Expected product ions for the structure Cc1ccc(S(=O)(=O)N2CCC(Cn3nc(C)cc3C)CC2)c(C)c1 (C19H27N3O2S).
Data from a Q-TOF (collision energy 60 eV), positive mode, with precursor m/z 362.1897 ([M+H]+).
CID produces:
BEGIN PEAKS
[77.0393,22%] "C6H5+"
[79.0548,23%] "C6H7+"
[82.0656,2%] "C5H8N+"
[96.0814,5%] "C6H10N+"
[97.0783,5%]
[98.0969,2%] "C6H12N+"
[103.0546,23%] "C8H7+"
[105.0705,100%] "C8H9+"
[109.0768,8%] "C6H9N2+"
[135.0924,2%] "C8H11N2+"
[137.1077,4%] "C8H13N2+"
END PEAKS
